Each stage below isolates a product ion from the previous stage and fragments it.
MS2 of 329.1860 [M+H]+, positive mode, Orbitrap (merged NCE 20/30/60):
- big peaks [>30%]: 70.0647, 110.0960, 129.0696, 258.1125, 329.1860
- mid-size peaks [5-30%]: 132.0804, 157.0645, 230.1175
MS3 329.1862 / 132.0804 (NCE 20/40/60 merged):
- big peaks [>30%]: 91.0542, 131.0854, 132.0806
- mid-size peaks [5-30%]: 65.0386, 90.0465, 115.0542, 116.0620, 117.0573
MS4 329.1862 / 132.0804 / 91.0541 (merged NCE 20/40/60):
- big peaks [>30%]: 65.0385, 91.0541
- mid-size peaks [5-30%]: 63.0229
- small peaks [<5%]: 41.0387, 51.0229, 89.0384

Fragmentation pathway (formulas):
C19H25N2O3+, minus C10H15NO3 gives C9H10N+, minus C2H3N gives C7H7+
Proposed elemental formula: C19H24N2O3
Canonical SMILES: C1(=O)N(CC(O)CN(C)C2CC2)C(=O)CC12CCc1ccccc12
Which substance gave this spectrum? 1'-{3-[cyclopropyl(methyl)amino]-2-hydroxypropyl}-2,3-dihydrospiro[indene-1,3'-pyrrolidine]-2',5'-dione
